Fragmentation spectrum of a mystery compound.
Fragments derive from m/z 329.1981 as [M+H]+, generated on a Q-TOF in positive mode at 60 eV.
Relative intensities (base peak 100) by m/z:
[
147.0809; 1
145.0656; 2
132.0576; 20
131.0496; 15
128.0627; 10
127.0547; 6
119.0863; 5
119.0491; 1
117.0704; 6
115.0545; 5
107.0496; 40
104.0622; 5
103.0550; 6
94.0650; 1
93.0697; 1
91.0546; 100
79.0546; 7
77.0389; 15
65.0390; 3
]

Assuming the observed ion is [M+H]+, M is 329.1981 - 1.0073 = 328.1908 Da.
29 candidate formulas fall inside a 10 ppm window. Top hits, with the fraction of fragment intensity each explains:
C15H25FN4O3 -0.7 ppm, 89%
C18H24N4O2 +2.7 ppm, 100%
C13H25ClN8 +5.3 ppm, 92%
C11H21FN10O +7.4 ppm, 98%
Final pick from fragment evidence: C18H24N4O2, at +2.7 ppm, RDBE 9.
Sub-formulas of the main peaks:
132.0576 C7H6N3+, loss of C11H19NO2
131.0496 C9H7O+, loss of C9H18N4O
128.0627 C10H8+, loss of C8H17N4O2
127.0547 C10H7+, loss of C8H18N4O2
107.0496 C7H7O+, loss of C11H18N4O
103.0550 C8H7+, loss of C10H18N4O2
91.0546 C7H7+, loss of C11H18N4O2; benzyl/tropylium
79.0546 C6H7+, loss of C12H18N4O2
77.0389 C6H5+, loss of C12H20N4O2; phenyl
Fragment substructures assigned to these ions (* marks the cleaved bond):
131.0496 *c1ccccc1OC1CC1
107.0496 *Cc1ccccc1O*
91.0546 *Cc1ccccc1*
79.0546 *c1ccccc1*
Note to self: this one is COC1CN(Cc2ccccc2OC2CC2)CC1c1cn(C)nn1, C18H24N4O2.
